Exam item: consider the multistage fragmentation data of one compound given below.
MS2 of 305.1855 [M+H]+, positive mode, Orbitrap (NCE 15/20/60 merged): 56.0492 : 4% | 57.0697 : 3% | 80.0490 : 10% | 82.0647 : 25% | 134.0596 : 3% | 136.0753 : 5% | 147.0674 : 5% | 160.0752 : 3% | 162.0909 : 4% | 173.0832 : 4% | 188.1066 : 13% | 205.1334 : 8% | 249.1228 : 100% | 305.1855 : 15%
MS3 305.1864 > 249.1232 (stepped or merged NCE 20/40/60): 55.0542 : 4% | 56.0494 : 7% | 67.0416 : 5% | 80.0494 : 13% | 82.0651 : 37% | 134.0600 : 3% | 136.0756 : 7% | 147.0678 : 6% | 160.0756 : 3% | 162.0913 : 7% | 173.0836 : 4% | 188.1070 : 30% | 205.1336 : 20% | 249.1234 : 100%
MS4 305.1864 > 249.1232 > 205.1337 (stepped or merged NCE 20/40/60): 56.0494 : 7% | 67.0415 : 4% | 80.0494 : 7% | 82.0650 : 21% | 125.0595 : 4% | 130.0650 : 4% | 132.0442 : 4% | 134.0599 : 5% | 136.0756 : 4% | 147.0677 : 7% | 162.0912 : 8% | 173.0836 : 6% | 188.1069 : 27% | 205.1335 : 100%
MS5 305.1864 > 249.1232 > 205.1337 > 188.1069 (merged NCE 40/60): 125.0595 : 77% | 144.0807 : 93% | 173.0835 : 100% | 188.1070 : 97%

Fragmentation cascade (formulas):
C17H25N2O3+ -(C4H8)-> C13H17N2O3+ -(CO2)-> C12H17N2O+ -(H3N)-> C12H14NO+
FORMULA	C17H24N2O3
SMILES	COc1cccc(N2CC3CC2CN3C(=O)OC(C)(C)C)c1
